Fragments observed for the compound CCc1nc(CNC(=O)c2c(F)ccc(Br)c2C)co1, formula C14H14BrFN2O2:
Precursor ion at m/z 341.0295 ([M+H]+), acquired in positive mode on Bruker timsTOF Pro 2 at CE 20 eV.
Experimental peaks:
Strong (above 30% of base peak): 110.061, 214.951, 341.030
Medium (5-30%): 82.066, 109.077
Weak (below 5%): 285.988
CCS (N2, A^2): 168.0
